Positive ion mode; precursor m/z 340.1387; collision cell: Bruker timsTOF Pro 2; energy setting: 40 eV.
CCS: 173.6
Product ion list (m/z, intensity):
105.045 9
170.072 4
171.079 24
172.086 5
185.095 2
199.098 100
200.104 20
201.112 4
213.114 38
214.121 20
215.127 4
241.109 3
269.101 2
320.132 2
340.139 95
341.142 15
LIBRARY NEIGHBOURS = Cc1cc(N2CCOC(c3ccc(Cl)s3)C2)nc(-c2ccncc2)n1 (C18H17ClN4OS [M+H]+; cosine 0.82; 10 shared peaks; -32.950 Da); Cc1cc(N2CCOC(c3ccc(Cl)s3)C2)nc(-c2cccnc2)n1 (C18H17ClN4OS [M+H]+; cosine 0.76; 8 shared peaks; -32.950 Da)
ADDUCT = [M+H]+
NEUTRAL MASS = 339.1307
FORMULA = C15H16F3N5O
FRAGMENTS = 213.114 C12H13N4+; 201.112 C11H13N4+; 199.098 C11H11N4+
SMILES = c1c(C)nc(-c2ccncc2)nc1N(C)CC(=O)NCC(F)(F)F
